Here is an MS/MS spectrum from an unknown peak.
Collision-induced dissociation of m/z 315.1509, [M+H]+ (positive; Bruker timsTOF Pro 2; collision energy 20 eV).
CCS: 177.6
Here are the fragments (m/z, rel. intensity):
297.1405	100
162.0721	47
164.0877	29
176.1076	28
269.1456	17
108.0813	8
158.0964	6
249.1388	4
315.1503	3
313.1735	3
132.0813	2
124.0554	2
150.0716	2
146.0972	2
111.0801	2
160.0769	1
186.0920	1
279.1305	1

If [M+H]+ is correct, the neutral compound is 315.1509 - 1.0073 = 314.1436 Da.
Taking C18H19FN2O2 from the 38 candidates at 10 ppm (+1.8 ppm error, RDBE 10).
Candidate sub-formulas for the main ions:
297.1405 C18H18FN2O+, loss of water (H2O)
269.1456 C17H18FN2+, loss of CH2O2
249.1388 C17H17N2+, loss of CH3FO2
176.1076 C11H14NO+, loss of C7H6FNO
164.0877 C10H11FN+, loss of C8H9NO2
162.0721 C10H9FN+, loss of C8H11NO2
158.0964 C11H12N+, loss of C7H8FNO2
108.0813 C7H10N+, loss of C11H10FNO2
Matched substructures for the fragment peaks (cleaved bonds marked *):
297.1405 *Cc1cccc(NC2CCCN(c3ccccc3F)C2=O)c1
176.1076 *CCCC(*)Nc1cccc(CO)c1
108.0813 *Cc1cccc(N*)c1
Correct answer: O=C1C(Nc2cccc(CO)c2)CCCN1c1ccccc1F with formula C18H19FN2O2
